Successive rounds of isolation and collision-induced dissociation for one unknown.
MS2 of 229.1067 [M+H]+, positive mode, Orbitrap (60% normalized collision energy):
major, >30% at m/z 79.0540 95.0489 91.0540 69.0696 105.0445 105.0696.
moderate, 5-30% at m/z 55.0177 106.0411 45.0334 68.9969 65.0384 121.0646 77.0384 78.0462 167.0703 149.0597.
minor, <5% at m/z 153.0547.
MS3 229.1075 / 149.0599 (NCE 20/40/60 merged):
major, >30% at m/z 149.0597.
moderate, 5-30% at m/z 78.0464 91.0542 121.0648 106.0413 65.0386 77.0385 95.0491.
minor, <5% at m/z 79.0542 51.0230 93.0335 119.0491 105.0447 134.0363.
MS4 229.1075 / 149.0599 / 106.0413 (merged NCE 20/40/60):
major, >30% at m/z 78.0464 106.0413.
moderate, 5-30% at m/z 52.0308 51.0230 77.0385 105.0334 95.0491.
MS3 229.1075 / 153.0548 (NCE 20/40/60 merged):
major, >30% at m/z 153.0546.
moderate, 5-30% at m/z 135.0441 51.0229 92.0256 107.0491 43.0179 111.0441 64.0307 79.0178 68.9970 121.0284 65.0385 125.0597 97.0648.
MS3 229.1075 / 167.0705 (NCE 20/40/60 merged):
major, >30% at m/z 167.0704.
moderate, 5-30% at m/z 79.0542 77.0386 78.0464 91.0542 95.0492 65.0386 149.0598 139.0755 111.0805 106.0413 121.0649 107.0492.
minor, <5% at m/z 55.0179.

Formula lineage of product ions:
C11H17O5+, minus C2H8O3 gives C9H9O2+, minus C2H3O gives C7H6O+
C11H17O5+, minus C3H8O2 gives C8H9O3+
C11H17O5+, minus C2H6O2 gives C9H11O3+
What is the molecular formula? C11H16O5. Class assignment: Pyrans / Pyranones and derivatives. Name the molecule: (7S,8R)-(-)-Chlamydospordiol. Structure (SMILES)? COc1cc(=O)oc(C(C)C(C)O)c1CO. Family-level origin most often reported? Nectriaceae.
